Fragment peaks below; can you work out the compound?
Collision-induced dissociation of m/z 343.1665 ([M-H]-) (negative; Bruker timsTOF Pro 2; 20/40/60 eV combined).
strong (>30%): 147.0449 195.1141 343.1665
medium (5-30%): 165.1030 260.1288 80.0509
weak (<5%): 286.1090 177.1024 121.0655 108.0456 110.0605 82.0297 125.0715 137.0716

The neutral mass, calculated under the [M-H]- assumption, is 343.1665 + 1.0073 = 344.1738 Da.
How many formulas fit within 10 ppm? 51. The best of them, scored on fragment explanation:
C19H24N2O4 +0.5 ppm, 100%
C12H24N8O2S -1.5 ppm, 100%
C14H25ClN6O2 +3.0 ppm, 100%
Coverage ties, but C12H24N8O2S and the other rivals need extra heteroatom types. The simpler C19H24N2O4 is right (+0.5 ppm; RDBE 9).
Fragments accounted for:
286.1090 C16H16NO4-, loss of C3H7N
260.1288 C15H18NO3-, loss of C4H5NO
195.1141 C10H15N2O2-, loss of C9H8O2
165.1030 C9H13N2O-, loss of C10H10O3
147.0449 C9H7O2-, loss of C10H16N2O2
80.0509 C5H6N-, loss of C14H17NO4
Likely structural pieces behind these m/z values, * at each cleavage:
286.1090 *C(=O)C1CC2OCCC2N1C(=O)Cc1ccc(C)c(O)c1
260.1288 *C1CC2OCCC2N1C(=O)Cc1ccc(C)c(O)c1
195.1141 *N1C(C(=O)NC2CC2)CC2OCCC21
147.0449 *C(=O)Cc1ccc(C)c(O)c1
Everything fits Cc1ccc(CC(=O)N2C(C(=O)NC3CC3)CC3OCCC32)cc1O, a C19H24N2O4 molecule.
